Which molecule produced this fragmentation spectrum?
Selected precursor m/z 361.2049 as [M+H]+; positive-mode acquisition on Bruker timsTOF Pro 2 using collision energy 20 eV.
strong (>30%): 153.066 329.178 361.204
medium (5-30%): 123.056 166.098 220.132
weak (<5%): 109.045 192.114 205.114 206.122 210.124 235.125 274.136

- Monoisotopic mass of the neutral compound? 360.1962
- What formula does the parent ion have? C19H26FN4O2+
- Which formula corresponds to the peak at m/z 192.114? C10H14N3O+
- So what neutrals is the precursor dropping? CH4O (methanol) to 329.178
- Suggest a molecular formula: C19H25FN4O2
- Functional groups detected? amide; methoxy; tertiary amine; benzene ring; pyrazole; aryl fluoride
- Inferred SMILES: n1(C)cc(C(=O)N2CCCN(Cc3ccc(F)cc3)CC2)c(COC)n1
